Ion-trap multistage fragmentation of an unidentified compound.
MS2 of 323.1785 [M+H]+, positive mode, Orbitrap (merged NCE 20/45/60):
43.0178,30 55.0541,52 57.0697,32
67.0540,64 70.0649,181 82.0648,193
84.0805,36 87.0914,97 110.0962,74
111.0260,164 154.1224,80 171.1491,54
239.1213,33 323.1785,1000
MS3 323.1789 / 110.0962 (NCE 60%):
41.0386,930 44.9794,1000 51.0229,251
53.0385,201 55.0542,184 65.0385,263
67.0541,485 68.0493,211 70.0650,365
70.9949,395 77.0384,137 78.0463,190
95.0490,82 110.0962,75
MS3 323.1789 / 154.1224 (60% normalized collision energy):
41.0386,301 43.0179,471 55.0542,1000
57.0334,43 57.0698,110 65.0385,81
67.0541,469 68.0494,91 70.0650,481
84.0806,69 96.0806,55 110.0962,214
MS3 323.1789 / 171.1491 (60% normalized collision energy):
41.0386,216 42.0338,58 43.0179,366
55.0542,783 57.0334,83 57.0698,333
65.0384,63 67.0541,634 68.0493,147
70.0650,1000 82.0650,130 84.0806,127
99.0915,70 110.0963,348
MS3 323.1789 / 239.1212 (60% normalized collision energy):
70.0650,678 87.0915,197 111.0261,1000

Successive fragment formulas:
C17H27N2O2S+, minus C10H15NO2S gives C7H12N+
C17H27N2O2S+, minus C8H11NOS gives C9H16NO+
C17H27N2O2S+, minus C8H8OS gives C9H19N2O+
C17H27N2O2S+, minus C5H8O gives C12H19N2OS+
1. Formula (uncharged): C17H26N2O2S
2. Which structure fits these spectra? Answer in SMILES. Cc1ccsc1CCC(=O)NC1CCN(C2CCOCC2)C1
